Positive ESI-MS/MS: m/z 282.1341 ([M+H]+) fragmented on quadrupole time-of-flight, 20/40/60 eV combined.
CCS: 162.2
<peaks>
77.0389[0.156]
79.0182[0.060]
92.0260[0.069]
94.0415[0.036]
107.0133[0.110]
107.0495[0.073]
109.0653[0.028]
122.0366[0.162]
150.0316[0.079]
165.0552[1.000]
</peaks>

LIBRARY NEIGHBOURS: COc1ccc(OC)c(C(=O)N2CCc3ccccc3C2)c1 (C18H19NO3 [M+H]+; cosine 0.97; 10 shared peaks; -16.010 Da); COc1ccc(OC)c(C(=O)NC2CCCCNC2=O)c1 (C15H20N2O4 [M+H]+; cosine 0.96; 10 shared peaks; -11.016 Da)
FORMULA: C14H19NO5
FRAGMENTS: 165.0552 C9H9O3+; 122.0366 C7H6O2+; 77.0389 C6H5+
DIAGNOSTIC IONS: 77.0389 = phenyl
SMILES: O=C(OC)C(C)(C)NC(=O)c1cc(OC)ccc1OC
